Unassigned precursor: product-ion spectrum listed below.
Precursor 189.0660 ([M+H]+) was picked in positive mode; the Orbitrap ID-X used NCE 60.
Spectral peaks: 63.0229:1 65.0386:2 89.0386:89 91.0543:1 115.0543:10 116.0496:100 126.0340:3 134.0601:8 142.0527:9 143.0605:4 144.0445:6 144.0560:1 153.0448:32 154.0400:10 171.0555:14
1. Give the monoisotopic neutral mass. 188.0586
2. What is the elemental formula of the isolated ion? C10H9N2O2+
3. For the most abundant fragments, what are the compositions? 171.0555 C10H7N2O+; 153.0448 C10H5N2+; 143.0605 C9H7N2+; 142.0527 C9H6N2+; 126.0340 C9H4N+; 89.0386 C7H5+
4. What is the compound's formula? C10H8N2O2
5. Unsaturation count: 8
6. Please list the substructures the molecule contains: carboxylic acid, benzene ring, pyrazole
7. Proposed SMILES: O=C(O)c1ccccc1-c1cn[nH]c1
8. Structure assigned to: 2-(1H-pyrazol-4-yl)benzoic acid
